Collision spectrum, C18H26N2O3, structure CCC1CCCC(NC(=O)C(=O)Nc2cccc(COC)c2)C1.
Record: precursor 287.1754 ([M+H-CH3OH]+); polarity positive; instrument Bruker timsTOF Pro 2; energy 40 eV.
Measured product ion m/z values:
| m/z | intensity |
| :-: | :-: |
| 67.0542 | 0.149 |
| 69.0694 | 0.044 |
| 77.0387 | 0.090 |
| 78.0336 | 0.022 |
| 81.0699 | 0.041 |
| 91.0539 | 0.048 |
| 104.0494 | 0.104 |
| 106.0651 | 0.034 |
| 108.0806 | 0.021 |
| 109.1014 | 0.184 |
| 126.1277 | 0.035 |
| 132.0448 | 1.000 |
CCS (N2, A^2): 173.4
